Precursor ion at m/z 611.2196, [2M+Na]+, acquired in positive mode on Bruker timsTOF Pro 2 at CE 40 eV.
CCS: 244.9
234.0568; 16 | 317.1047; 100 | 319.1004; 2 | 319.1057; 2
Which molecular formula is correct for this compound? C13H18N4O2S
